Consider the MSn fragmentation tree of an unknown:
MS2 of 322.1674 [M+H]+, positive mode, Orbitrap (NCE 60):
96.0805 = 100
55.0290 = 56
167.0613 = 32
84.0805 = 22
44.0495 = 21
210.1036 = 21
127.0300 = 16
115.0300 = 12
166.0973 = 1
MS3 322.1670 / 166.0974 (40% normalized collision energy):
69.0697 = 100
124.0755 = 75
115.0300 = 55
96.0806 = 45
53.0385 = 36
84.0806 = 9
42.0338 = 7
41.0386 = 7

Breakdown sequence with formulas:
C15H21FN5O2+, minus C7H9FN2O gives C8H12N3O+
So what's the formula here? C15H20FN5O2. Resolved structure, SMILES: CC(C)c1noc(CN2CCC(Oc3ncc(F)cn3)CC2)n1.
